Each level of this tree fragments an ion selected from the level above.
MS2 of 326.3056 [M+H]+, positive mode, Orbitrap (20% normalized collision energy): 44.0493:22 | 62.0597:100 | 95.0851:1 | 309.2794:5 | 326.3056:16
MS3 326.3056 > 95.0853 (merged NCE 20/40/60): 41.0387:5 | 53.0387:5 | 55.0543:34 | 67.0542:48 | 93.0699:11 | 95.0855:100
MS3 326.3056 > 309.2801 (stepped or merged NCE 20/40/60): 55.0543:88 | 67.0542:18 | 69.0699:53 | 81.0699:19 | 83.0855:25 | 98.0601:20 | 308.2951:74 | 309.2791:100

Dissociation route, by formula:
C20H40NO2+ -(C13H29NO2)-> C7H11+
C20H40NO2+ -(H3N)-> C20H37O2+
What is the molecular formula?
C20H39NO2
Which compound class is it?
Organic nitrogen compounds > Organonitrogen compounds > Amines
Canonical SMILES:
C(O)CNC(=O)CCCCCCCC=CCCCCCCCC
Proposed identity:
n-oleoylethanolamine
